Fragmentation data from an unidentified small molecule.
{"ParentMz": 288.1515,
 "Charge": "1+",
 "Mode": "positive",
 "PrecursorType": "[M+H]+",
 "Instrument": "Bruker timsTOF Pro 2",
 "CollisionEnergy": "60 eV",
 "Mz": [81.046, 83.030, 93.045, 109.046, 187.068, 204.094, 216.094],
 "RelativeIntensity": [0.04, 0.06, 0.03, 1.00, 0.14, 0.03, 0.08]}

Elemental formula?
C16H18FN3O
Inferred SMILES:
c1cc(F)ccc1Cc1nccc(N2CC(CCO)C2)n1
